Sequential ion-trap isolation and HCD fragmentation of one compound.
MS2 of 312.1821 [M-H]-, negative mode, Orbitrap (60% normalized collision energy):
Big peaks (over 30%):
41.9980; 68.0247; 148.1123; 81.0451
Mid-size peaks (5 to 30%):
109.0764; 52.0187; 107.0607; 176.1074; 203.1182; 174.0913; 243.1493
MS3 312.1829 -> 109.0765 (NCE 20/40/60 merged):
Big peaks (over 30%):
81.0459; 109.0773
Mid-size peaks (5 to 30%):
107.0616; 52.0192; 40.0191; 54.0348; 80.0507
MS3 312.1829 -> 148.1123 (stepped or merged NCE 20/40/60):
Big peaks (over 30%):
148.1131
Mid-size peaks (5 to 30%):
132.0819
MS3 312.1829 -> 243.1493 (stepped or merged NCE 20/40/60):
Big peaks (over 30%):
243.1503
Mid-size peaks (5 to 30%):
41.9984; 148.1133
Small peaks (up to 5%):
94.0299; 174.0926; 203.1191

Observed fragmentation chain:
C17H22N5O- -(C11H13N3O)-> C6H9N2-
C17H22N5O- -(C7H8N4O)-> C10H14N-
C17H22N5O- -(C2H3N3)-> C15H19N2O-
1. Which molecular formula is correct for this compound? C17H23N5O
2. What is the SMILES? CC(C)(C)c1ccc(NC(=O)N2CC(Cn3ccnn3)C2)cc1
